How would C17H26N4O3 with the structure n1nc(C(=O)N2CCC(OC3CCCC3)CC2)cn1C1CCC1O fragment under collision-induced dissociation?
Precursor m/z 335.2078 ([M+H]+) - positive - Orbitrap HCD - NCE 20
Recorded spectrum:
5-30% at m/z 55.018 [C3H3O+],70.029 [C3H4NO+],84.081 [C5H10N+],96.045 [C5H6NO+],100.039,100.076 [C5H10NO+],122.060 [C7H8NO+],123.092,126.091 [C7H12NO+],179.093 [C8H11N4O+],267.146 [C12H19N4O3+].
>30% at m/z 82.065 [C5H8N+],140.071 [C7H10NO2+],168.139 [C10H18NO+],249.135 [C12H17N4O2+],335.208 [C17H27N4O3+].
